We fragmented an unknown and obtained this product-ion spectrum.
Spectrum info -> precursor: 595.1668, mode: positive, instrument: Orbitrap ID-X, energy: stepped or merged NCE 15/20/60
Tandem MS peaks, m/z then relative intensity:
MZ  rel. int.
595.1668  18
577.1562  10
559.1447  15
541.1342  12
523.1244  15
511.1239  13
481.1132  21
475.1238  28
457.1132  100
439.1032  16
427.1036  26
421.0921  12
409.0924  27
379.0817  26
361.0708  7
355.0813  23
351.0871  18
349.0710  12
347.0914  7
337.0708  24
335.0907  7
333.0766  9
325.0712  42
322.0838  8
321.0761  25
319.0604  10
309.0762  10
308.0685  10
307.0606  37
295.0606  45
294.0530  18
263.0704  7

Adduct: [M+H]+
Formula: C27H30O15
Np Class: Shikimates and Phenylpropanoids / Isoflavonoids
Smiles: O=c1c(-c2ccc(O)cc2)coc2c(C3OC(CO)C(O)C(O)C3O)c(O)c(C3OC(CO)C(O)C(O)C3O)c(O)c12
Name: Paniculatin
